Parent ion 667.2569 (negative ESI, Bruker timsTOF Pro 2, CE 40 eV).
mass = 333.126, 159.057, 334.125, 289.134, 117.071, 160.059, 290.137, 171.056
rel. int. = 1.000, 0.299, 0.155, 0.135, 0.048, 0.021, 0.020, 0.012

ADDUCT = [2M-H]-
NEUTRAL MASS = 334.1317
FORMULA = C20H18N2O3
FRAGMENTS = 333.126 C20H17N2O3-; 289.134 C19H17N2O-; 159.057 C9H7N2O-; 117.071 C9H9-
RDBE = 13
SMILES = OC(=O)C1CN(C(=O)c2cccc(CC#N)c2)CC1c1ccccc1
